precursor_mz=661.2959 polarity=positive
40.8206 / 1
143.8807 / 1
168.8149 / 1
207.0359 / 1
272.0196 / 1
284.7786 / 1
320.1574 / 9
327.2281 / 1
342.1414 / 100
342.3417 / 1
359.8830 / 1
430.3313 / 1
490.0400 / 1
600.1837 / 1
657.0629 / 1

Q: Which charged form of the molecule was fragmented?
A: [2M+Na]+
Q: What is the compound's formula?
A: C16H21N3O4
Q: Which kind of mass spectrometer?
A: Bruker timsTOF Pro 2
Q: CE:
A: 20 eV
Q: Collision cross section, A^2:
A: 258.1
